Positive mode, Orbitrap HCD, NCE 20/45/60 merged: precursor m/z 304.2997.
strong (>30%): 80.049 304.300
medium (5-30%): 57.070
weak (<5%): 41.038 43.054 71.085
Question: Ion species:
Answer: [M]+
Question: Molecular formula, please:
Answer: C21H38N+
Question: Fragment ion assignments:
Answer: 80.049 C5H6N+; 57.070 C4H9+; 43.054 C3H7+; 41.038 C3H5+
Question: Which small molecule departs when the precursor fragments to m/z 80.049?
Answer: C16H32
Question: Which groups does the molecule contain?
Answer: pyridine; long alkyl chain
Question: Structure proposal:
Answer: CCCCCCCCCCCCCCCC[n+]1ccccc1
Question: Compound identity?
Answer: Cetylpyridinium
